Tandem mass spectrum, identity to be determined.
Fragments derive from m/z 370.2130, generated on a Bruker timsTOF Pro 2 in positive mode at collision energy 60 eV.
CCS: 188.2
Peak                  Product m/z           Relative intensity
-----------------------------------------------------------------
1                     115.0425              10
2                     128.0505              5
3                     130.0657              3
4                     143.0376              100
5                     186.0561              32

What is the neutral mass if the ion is [M+H]+? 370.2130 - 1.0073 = 369.2057 Da.
Got 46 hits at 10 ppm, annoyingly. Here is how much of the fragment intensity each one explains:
C14H27N9OS -0.6 ppm, 79%
C21H27N3O3 +1.3 ppm, 100%
C15H28N7O2P +4.1 ppm, 79%
C14H24FN9O2 +5.5 ppm, 79%
C17H23N9O +8.6 ppm, 79%
The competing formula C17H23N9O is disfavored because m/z 186.0561, explained by C21H27N3O3 as C11H8NO2+, is not a subformula ion of it.
Fragment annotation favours C21H27N3O3, with a +1.3 ppm error and RDBE of 10.
Top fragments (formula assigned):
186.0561 C11H8NO2+, loss of C10H20N2O
143.0376 C9H5NO+, loss of C12H23N2O2
130.0657 C9H8N+, loss of C12H20N2O3
128.0505 C9H6N+, loss of C12H22N2O3
115.0425 C8H5N+, loss of C13H23N2O3
Which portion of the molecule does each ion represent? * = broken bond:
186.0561 *C(=O)c1c(OC)cnc2ccccc12
143.0376 *Oc1cnc2ccccc2c1*
130.0657 *c1cnc2ccccc2c1*
128.0505 *c1cnc2ccccc2c1*
Record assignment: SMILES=COc1cnc2ccccc2c1C(=O)N1CCC(N2CCCOCC2)CC1; formula=C21H27N3O3
